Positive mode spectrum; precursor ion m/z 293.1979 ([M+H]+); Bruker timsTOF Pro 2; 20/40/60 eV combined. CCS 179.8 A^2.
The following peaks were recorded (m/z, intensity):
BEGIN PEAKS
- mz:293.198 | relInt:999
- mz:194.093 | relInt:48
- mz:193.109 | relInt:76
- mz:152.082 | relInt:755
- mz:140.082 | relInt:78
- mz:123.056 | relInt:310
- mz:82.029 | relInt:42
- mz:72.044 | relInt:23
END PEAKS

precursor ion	C15H25N4O2+
formula	C15H24N4O2
groups	amide; methoxy; pyrimidine
smiles	c1(OC)nc(C)cc(NCCC(=O)NC2CCCCC2)n1
